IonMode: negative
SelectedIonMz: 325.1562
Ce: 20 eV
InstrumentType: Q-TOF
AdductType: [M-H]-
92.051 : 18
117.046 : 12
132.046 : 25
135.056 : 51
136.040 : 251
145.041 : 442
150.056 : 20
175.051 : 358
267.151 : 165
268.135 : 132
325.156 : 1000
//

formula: C19H22N2O3
groups: amide; benzene ring
smiles: CCC(CNC(=O)c1ccccc1OCC(N)=O)c1ccccc1
name: 2-(carbamoylmethoxy)-N-(2-phenylbutyl)benzamide
